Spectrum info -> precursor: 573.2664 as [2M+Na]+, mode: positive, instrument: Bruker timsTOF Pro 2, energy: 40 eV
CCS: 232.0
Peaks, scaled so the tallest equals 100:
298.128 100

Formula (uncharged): C13H17N5O2. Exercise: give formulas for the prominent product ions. 298.128 C13H17N5NaO2+.
